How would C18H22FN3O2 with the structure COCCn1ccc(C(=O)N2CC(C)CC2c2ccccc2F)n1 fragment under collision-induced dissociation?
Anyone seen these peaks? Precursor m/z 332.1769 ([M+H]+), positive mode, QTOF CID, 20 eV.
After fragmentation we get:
BIG PEAKS (>30%): m/z 153.067 [C7H9N2O2+]; 332.178 [C18H23FN3O2+]
MID-SIZE PEAKS (5-30%): m/z 163.093 [C11H12F+]; 170.093 [C7H12N3O2+]; 182.093 [C8H12N3O2+]
